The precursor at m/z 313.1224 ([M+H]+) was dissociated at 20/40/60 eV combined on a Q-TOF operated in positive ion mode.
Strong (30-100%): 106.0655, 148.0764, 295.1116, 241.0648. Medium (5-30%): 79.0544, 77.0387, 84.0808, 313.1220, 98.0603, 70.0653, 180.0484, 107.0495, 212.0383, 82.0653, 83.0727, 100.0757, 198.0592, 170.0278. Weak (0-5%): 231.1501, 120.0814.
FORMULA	C14H20N2O4S
DIAGNOSTIC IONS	77.0387 = phenyl, 70.0653 = pyrrolinium (proline/pyrrolidine immonium)
SMILES	CC(=O)Nc1ccc(C)c(S(=O)(=O)N2CCCC2CO)c1
